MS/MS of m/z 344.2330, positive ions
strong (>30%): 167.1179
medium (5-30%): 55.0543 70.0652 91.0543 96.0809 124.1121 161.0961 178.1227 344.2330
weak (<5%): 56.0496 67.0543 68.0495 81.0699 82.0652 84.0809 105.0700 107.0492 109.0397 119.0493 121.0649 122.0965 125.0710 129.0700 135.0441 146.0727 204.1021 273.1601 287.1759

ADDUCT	[M+H]+
NEUTRAL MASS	343.2260
CANDIDATE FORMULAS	C20H29N3O2 (-0.7 ppm), C15H30ClN7 (+1.8 ppm), C13H29N9S (-2.7 ppm), C15H32F3N3S (-3.4 ppm); 11 CHNOPSFCl formulas within 5 ppm
FORMULA	C20H29N3O2
FRAGMENTS	178.1227 C11H16NO+, 167.1179 C9H15N2O+, 161.0961 C11H13O+, 124.1121 C8H14N+, 96.0809 C6H10N+, 91.0543 C7H7+, 70.0652 C4H8N+, 55.0543 C4H7+
SMILES	COc1ccc(C2CCN(C(=O)NC3CCN(C4CC4)CC3)C2)cc1
NAME	N-(1-cyclopropylpiperidin-4-yl)-3-(4-methoxyphenyl)pyrrolidine-1-carboxamide
INSTRUMENT	Orbitrap ID-X
COLLISION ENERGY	stepped or merged NCE 20/30/60
